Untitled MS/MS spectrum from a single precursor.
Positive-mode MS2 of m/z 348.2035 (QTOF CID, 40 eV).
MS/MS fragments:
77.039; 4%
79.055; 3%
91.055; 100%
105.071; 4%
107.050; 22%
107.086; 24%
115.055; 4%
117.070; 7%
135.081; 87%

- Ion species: [M+H]+
- Neutral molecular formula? C17H25N5O3
- Structure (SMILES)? CCOc1ccccc1Cn1nnnc1N1CCC(CO)(OC)CC1
